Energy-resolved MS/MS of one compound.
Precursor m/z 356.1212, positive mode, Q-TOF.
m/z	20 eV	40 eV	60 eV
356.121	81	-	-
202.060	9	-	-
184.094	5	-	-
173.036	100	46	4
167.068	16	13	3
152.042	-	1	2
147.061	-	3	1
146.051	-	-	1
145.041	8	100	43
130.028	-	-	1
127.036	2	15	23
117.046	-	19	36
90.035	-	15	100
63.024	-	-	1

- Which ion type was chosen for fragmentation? [M+H]+
- Fragment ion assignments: 173.036 C9H5N2O2+, 167.068 C10H9F2+, 127.036 C7H5F2+
- Give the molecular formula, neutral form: C19H15F2N3O2
- Structure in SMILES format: O=C(c1n[nH]c(=O)c2ccccc12)N1CC(Cc2ccc(F)c(F)c2)C1
- Compound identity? 4-{3-[(3,4-difluorophenyl)methyl]azetidine-1-carbonyl}-1,2-dihydrophthalazin-1-one
